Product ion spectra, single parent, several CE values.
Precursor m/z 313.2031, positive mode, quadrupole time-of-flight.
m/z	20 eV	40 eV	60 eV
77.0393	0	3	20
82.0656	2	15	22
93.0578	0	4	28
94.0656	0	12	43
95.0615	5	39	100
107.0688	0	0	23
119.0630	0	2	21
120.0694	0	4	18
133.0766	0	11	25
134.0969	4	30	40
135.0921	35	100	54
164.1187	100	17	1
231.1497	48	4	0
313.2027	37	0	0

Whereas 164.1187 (C9H14N3+) is the most intense fragment under gentle conditions, 95.0615 (C5H7N2+) prevails under harsh ones.
Which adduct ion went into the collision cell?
[M+H]+
Which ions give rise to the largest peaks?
231.1497 C14H19N2O+, 164.1187 C9H14N3+, 135.0921 C8H11N2+, 134.0969 C9H12N+, 133.0766 C8H9N2+, 120.0694 C7H8N2+, 95.0615 C5H7N2+, 94.0656 C6H8N+
What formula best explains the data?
C18H24N4O
SMILES:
Cc1cc(C)cc(NC(=O)CN2CCCC2c2ccnn2C)c1
What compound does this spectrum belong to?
N-(3,5-dimethylphenyl)-2-[2-(1-methyl-1H-pyrazol-5-yl)pyrrolidin-1-yl]acetamide
